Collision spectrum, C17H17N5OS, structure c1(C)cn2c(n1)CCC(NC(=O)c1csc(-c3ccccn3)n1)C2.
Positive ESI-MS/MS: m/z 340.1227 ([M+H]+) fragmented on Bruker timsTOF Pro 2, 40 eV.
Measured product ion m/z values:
95.0609 6 C5H7N2+
96.0688 4 C5H8N2+
109.0770 6 C6H9N2+
120.0693 6 C7H8N2+
133.0769 14 C8H9N2+
135.0925 100 C8H11N2+
153.1031 9
161.0176 16 C8H5N2S+
163.0334 43 C8H7N2S+
178.0984 76 C9H12N3O+
189.0123 96 C9H5N2OS+
207.0226 4
246.0704 3 C12H12N3OS+
322.1127 2 C17H16N5S+
340.1229 36 C17H18N5OS+
Collision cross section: 186.0
